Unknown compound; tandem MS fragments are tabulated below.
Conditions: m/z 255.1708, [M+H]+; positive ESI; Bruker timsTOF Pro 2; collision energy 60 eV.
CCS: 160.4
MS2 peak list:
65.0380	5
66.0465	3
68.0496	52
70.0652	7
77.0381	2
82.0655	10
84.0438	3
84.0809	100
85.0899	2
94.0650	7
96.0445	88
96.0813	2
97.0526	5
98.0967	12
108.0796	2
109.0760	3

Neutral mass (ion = [M+H]+): 255.1708 - 1.0073 = 254.1635 Da.
Only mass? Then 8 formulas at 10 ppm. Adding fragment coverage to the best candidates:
C13H22N2O3 +1.9 ppm, 100%
C7H23N6O2P +6.0 ppm, 43%
C11H19FN6 -7.9 ppm, 100%
The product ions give C13H22N2O3 and C11H19FN6 the same support; formula: C13H22N2O3 (+1.9 ppm, RDBE 4).
What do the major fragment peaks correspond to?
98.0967 C6H12N+, loss of C7H11NO3
97.0526 C5H7NO+, loss of C8H16NO2
96.0445 C5H6NO+, loss of C8H17NO2
94.0650 C6H8N+, loss of C7H15NO3
84.0809 C5H10N+, loss of C8H13NO3
82.0655 C5H8N+, loss of C8H15NO3
70.0652 C4H8N+, loss of C9H15NO3
68.0496 C4H6N+, loss of C9H17NO3
65.0380 C5H5+, loss of C8H18N2O3
For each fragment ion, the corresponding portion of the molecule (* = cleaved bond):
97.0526 *Cc1cc(C)no1
96.0445 *Cc1cc(C)no1
What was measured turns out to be COCC1CN(Cc2cc(C)no2)CC(C)(C)O1, i.e. C13H22N2O3.
